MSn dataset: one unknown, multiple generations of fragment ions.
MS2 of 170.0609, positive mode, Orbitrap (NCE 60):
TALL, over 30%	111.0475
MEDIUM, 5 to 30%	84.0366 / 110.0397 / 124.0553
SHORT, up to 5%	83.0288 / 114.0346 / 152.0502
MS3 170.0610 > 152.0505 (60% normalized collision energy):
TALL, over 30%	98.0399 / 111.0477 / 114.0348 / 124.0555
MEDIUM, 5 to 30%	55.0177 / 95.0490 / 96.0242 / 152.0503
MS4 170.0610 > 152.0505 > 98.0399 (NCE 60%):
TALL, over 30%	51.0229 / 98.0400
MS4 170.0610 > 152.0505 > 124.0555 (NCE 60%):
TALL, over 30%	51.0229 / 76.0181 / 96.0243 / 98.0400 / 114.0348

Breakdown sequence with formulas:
C8H9FNO2+ -(H2O)-> C8H7FNO+ -(C3H2O)-> C5H5FN+
C8H9FNO2+ -(H2O)-> C8H7FNO+ -(CO)-> C7H7FN+
1. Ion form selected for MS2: [M+H]+
2. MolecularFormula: C8H8FNO2
3. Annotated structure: c1(CCC(=O)O)cncc(F)c1
